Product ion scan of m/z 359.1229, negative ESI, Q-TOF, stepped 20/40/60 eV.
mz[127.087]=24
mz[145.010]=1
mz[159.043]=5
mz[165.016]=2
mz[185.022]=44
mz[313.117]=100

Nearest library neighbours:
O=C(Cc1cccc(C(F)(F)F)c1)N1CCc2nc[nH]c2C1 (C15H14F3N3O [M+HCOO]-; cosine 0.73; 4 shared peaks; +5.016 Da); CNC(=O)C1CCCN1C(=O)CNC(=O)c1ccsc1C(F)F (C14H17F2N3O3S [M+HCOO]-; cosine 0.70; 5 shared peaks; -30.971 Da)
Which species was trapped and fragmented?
[M+HCOO]-
Give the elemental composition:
C15H17F3N2O2
Structural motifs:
amide, benzene ring, piperidine, trifluoromethyl
Annotation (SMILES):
NC(=O)C1CCCN(C(=O)Cc2cccc(C(F)(F)F)c2)C1
